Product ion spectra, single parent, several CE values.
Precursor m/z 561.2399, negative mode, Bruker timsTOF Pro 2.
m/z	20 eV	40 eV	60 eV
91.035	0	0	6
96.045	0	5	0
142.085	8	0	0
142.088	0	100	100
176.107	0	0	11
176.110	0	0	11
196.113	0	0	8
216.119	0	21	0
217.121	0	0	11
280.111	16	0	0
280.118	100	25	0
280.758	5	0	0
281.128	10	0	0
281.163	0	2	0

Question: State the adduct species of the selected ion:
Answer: [2M-H]-
Question: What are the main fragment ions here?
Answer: 176.107 C11H14NO-; 142.088 C7H12NO2-
Question: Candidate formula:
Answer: C12H18F3NO3
Question: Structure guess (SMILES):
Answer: CC(CC(=O)N1CCCCC1CC(=O)O)C(F)(F)F
